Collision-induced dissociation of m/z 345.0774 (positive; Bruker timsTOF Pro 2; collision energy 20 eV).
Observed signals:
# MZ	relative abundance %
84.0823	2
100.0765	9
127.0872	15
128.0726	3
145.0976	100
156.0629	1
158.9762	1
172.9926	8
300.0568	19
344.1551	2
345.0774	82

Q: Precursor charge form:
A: [M+H]+
Q: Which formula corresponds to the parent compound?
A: C15H18Cl2N2O3
Q: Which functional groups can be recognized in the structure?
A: amide; alcohol; benzene ring; piperidine; aryl chloride
Q: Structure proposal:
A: NC(=O)C1(O)CCCN(C(=O)CCc2ccc(Cl)cc2Cl)C1
